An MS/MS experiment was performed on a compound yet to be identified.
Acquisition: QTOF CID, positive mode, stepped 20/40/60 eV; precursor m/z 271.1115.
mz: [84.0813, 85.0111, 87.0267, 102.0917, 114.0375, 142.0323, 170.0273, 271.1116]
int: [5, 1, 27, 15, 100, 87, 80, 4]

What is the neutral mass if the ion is [M+H]+? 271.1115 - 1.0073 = 270.1042 Da.
Even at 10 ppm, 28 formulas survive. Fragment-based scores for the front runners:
C12H18N2O3S +1.5 ppm, 100%
C9H19FN2O4S -2.7 ppm, 47%
C7H19ClN6OS +4.7 ppm, 47%
Top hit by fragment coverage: C12H18N2O3S [+1.5 ppm, RDBE 5]
Key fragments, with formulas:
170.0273 C7H8NO2S+, loss of C5H11NO
142.0323 C6H8NOS+, loss of C6H11NO2
114.0375 C5H8NS+, loss of C7H11NO3
102.0917 C5H12NO+, loss of C7H7NO2S
84.0813 C5H10N+, loss of C7H9NO3S; tetrahydropyridinium (piperidine type)
Substructure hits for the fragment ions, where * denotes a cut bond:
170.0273 *C(=O)Cn1c(C)c(C)sc1=O
142.0323 *Cn1c(C)c(C)sc1=O
102.0917 *N1CCCC(O)C1
84.0813 *C1CCCN(*)C1
Compound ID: 3-[2-(3-hydroxypiperidin-1-yl)-2-oxoethyl]-4,5-dimethyl-2,3-dihydro-1,3-thiazol-2-one; molecular formula C12H18N2O3S; SMILES Cc1sc(=O)n(CC(=O)N2CCCC(O)C2)c1C
